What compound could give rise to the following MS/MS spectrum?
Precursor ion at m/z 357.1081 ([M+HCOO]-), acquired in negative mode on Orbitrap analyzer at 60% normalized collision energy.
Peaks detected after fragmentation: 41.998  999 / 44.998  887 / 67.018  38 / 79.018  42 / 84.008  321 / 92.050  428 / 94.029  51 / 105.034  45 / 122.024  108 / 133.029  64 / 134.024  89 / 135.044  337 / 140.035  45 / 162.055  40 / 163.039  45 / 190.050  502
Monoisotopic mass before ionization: 312.1110. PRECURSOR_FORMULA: C18H17N2O6-. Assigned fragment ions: 190.050 C10H8NO3-, 92.050 C6H6N-, 41.998 CNO-. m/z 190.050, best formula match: C10H8NO3-. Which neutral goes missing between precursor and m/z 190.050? C8H9NO3. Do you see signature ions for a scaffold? 41.998 = cyanate. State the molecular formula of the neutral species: C17H16N2O4. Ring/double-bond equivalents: 11. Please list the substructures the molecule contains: alcohol; urea; benzene ring; furan. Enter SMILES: O=C(NCC(O)c1ccc(-c2ccco2)o1)Nc1ccccc1.
